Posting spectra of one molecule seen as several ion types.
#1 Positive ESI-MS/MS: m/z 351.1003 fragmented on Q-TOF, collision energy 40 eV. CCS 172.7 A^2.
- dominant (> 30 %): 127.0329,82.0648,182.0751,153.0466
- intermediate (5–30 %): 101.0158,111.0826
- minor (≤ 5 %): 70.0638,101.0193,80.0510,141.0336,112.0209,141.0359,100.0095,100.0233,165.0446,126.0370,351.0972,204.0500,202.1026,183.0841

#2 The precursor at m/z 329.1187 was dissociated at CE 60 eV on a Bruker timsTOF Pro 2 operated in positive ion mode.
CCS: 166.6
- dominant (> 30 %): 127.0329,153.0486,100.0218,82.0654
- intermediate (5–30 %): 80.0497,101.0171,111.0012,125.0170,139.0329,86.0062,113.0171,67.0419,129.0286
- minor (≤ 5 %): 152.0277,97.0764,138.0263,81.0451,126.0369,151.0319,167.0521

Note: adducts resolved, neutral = 328.1111 from 351.1003 as [M+Na]+, 328.1114 from 329.1187 as [M+H]+.
{"formula": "C15H16N6OS", "fragments": "from the [M+H]+ precursor, 153.0486 C7H9N2S+; 127.0329 C5H7N2S+; 101.0171 C3H5N2S+; 82.0654 C5H8N+; 80.0497 C5H6N+", "name": "1-{[3-(pyridin-2-yl)-1,2,4-oxadiazol-5-yl]methyl}-4-(1,3-thiazol-2-yl)piperazine", "smiles": "c1ccc(-c2noc(CN3CCN(c4nccs4)CC3)n2)nc1"}
